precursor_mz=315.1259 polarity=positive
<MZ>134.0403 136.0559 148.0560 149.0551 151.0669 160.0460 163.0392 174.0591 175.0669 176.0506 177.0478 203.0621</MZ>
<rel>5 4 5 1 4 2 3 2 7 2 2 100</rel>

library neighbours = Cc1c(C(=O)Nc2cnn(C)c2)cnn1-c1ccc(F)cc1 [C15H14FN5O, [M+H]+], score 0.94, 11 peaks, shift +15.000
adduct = [M+H]+
formula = C16H15FN4O2
fragments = 203.0621 C11H8FN2O+; 175.0669 C10H8FN2+
name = 1-(4-fluorophenyl)-5-methyl-N-[(5-methyl-1,3-oxazol-2-yl)methyl]-1H-pyrazole-4-carboxamide
smiles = Cc1cnc(CNC(=O)c2cnn(-c3ccc(F)cc3)c2C)o1
instrument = Bruker timsTOF Pro 2
collision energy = 40 eV
ccs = 177.7
